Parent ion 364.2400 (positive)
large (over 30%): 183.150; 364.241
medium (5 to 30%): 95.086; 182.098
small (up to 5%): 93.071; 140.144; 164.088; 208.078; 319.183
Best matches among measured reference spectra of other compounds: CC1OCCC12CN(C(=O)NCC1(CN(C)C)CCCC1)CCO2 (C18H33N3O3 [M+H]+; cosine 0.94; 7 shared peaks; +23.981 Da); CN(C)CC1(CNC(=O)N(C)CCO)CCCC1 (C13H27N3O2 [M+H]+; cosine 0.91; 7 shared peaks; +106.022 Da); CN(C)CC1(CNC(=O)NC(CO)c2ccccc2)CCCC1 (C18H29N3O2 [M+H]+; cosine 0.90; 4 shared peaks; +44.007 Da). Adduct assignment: [M+H]+. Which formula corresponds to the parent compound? C20H30FN3O2. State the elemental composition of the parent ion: C20H31FN3O2+. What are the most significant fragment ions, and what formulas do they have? 319.183 C18H24FN2O2+, 183.150 C10H19N2O+, 182.098 C10H13FNO+, 95.086 C7H11+. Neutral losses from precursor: C2H7N (dimethylamine or ethylamine) to 319.183. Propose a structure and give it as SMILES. CN(C)CC1(CNC(=O)N2CCOC(c3cccc(F)c3)C2)CCCC1. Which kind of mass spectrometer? Bruker timsTOF Pro 2. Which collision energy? 20/40/60 eV combined. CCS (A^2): 189.0.
